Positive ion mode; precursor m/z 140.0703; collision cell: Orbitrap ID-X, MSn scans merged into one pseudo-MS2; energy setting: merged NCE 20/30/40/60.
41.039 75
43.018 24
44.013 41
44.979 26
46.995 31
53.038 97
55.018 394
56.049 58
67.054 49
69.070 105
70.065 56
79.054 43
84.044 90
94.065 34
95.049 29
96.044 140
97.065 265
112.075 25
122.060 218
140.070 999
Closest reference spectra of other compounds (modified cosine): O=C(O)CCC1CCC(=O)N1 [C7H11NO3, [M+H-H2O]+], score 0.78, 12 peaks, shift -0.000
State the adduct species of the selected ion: [M+H]+
Formula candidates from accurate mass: C7H9NO2 (-2.2 ppm)
MolecularFormula: C7H9NO2
Peak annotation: 122.060 C7H8NO+; 97.065 C6H9O+; 96.044 C5H6NO+; 84.044 C4H6NO+; 69.070 C5H9+; 55.018 C3H3O+; 53.038 C4H5+; 41.039 C3H5+
Enter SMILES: O=C1CCC2CCC(=O)N12
What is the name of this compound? Rolziracetam
